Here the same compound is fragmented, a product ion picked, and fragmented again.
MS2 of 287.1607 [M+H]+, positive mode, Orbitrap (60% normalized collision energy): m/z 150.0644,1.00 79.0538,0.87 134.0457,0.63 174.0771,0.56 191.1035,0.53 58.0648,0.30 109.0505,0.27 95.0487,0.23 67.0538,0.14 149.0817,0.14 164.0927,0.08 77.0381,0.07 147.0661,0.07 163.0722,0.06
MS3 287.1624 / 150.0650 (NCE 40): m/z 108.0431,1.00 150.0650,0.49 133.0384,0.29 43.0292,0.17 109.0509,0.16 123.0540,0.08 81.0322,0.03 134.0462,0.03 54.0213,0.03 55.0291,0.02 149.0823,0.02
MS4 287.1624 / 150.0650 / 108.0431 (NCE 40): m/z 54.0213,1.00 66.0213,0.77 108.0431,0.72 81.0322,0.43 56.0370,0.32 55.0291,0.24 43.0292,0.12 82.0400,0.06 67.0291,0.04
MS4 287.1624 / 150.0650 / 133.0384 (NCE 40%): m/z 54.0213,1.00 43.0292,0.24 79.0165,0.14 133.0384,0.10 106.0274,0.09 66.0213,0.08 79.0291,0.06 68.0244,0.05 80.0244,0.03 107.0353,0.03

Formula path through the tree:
C14H19N6O+, minus C9H13O gives C5H6N6+, minus CH2N2 gives C4H4N4+
C14H19N6O+, minus C9H13O gives C5H6N6+, minus H3N gives C5H3N5+
What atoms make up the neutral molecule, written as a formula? C14H18N6O. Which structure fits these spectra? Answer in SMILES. Nc1nc(NC2CC2)c2ncn(C3C=CC(CO)C3)c2n1. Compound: abacavir.
